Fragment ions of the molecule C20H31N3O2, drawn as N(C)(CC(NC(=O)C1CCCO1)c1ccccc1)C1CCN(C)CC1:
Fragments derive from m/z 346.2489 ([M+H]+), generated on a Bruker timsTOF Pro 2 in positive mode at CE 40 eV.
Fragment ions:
**abundant [> 30 %]** 98.097 [C6H12N+]
**less abundant [5–30 %]** 70.065 [C4H8N+] 120.081 [C8H10N+]
**low abundance [≤ 5 %]** 71.049 [C4H7O+] 96.081 [C6H10N+] 218.118 [C13H16NO2+]
CCS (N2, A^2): 188.4
